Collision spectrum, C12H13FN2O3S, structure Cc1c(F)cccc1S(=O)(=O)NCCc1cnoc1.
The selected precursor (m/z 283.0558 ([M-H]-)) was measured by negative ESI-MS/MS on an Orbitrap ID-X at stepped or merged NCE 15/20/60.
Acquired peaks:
77.9652:7[NO2S-] 78.9731:11[HNO2S-] 79.9808:5[H2NO2S-] 109.0457:3[C7H6F-] 124.0566:28 188.0180:100 255.0603:10[C11H12FN2O2S-] 283.0552:6[C12H12FN2O3S-]
